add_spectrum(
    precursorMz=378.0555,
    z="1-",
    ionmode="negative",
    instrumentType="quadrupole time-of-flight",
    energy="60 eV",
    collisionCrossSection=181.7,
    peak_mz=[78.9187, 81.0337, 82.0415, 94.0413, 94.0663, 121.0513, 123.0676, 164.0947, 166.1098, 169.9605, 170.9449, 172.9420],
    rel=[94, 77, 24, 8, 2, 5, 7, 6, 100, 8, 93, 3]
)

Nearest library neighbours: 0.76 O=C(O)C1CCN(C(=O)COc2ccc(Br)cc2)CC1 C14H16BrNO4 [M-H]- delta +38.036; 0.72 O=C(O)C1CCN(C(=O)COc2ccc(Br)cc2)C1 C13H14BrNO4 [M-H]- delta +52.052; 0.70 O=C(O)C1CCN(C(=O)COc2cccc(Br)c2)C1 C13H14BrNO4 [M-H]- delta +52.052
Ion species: [M-H]-
Monoisotopic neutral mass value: 379.0644
Determine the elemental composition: C15H18BrN5O2
Parent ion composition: C15H17BrN5O2-
Formula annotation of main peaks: 170.9449 C6H4BrO-; 166.1098 C7H12N5-; 82.0415 C3H4N3-; 81.0337 C5H5O-; 78.9187 Br-
Characteristic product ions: 78.9187 = bromide
Inferred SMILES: Brc1ccc(OCC(=O)N2CCN(Cc3nc[nH]n3)CC2)cc1
